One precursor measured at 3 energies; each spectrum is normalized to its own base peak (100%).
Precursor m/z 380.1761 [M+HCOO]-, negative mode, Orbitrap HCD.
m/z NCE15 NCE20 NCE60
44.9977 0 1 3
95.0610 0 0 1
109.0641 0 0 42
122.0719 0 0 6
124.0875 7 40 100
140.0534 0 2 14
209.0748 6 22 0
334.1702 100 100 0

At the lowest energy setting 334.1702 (C16H24N5OS-) is the base peak; at the highest, 124.0875 (C6H10N3-) is.
- Assign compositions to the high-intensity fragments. 334.1702 C16H24N5OS-, 209.0748 C10H13N2OS-, 140.0534 C7H10NS-, 124.0875 C6H10N3-, 109.0641 C5H7N3-
- Elemental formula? C16H25N5OS
- Name: 1-[1-(4-tert-butyl-1,3-thiazol-2-yl)ethyl]-3-(3-ethyl-1-methyl-1H-pyrazol-5-yl)urea
- Inferred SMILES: c1c(CC)nn(C)c1NC(=O)NC(C)c1nc(C(C)(C)C)cs1
